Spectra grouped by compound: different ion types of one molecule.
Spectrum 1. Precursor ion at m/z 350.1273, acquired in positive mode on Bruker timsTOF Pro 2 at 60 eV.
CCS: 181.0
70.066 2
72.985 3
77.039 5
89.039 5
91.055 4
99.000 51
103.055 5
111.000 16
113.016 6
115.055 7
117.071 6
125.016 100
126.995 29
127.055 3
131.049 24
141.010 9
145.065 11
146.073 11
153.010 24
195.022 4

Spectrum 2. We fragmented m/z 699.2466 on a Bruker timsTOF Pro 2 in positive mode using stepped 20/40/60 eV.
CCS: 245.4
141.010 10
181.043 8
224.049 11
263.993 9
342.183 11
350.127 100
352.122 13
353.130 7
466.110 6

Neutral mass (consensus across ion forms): 349.1200 from 350.1273 as [M+H]+, 349.1197 from 699.2466 as [2M+H]+
{"formula": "C17H20ClN3O3", "fragments": "from the [M+H]+ precursor, 153.010 C8H6ClO+; 131.049 C9H7O+; 126.995 C6H4ClO+; 125.016 C7H6Cl+; 99.000 C5H4Cl+", "smiles": "CCc1onc(C)c1NC(=O)N1CCC(Oc2ccccc2Cl)C1"}
